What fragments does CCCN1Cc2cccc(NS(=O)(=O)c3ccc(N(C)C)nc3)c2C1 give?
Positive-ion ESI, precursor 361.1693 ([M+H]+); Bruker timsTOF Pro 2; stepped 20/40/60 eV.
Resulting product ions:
strong (>30%): 133.077 176.131 361.170
medium (5-30%): 106.066 118.065 119.073 132.069 147.092 175.123
weak (<5%): 91.055 116.050 117.058 123.092 174.116 224.119 238.135 240.150 304.112
CCS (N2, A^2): 191.1
